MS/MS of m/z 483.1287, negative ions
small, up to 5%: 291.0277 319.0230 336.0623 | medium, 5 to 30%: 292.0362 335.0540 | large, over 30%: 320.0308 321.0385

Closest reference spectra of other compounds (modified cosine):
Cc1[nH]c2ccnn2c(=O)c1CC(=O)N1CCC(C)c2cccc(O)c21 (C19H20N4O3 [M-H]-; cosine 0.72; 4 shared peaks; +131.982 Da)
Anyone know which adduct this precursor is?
[M-H]-
Neutral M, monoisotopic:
484.1369
Formulas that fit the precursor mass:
C25H24O10 (-2.0 ppm), C18H29O13P (+2.9 ppm), C16H32ClF2N2O6PS (-3.2 ppm); 211 CHNOPSFCl formulas within 5 ppm
What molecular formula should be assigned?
C25H24O10
Structural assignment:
COc1c(-c2ccc(O)cc2)cc(OC)c2c1oc1cc(O)c(OC3OC(CO)C(O)C3O)cc12
Instrument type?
Orbitrap ID-X
Collision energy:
NCE 60%
